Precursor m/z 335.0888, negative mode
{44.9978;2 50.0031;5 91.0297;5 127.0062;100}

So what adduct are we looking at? [M-H]-
Empirical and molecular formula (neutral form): C13H16ClF3N4O
What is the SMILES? N(CC1CCN(CC(F)(F)F)C1)C(=O)Nc1cncc(Cl)c1
Instrument: Orbitrap ID-X
Which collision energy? NCE 60%
